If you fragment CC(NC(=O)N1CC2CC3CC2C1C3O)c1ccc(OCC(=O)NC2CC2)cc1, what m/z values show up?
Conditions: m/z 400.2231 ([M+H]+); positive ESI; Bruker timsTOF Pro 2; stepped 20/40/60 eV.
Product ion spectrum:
98.0609	8	C5H8NO+
121.0659	29	C8H9O+
122.0973	9	C8H12N+
166.0877	22	C9H12NO2+
183.1137	19	C9H15N2O2+
209.1292	29	C11H17N2O2+
218.1185	100	C13H16NO2+
400.2237	24	C22H30N3O4+
